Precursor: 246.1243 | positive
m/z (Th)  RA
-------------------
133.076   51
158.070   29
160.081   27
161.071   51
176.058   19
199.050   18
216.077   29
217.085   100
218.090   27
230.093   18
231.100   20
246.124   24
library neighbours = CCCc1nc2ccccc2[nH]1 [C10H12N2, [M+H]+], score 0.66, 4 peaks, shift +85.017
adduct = [M+H]+
neutral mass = 245.1164
formula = C13H15N3O2
precursor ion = C13H16N3O2+
fragments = 231.100 C12H13N3O2+; 230.093 C12H12N3O2+; 217.085 C11H11N3O2+; 216.077 C11H10N3O2+; 158.070 C9H8N3+
smiles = CCc1[nH]n(C)c(=N)c1-c1ccc2c(c1)OCO2
instrument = Bruker timsTOF Pro 2
collision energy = 40 eV
ccs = 157.9
